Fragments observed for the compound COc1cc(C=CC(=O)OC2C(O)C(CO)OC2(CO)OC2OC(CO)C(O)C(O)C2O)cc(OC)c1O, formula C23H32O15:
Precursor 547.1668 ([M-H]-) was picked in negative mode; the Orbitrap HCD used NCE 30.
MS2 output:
89.024 4 C3H5O3-
179.056 3 C6H11O6-
190.027 3 C10H6O4-
205.050 100 C11H9O4-
223.060 10 C11H11O5-
341.107 5 C12H21O11-
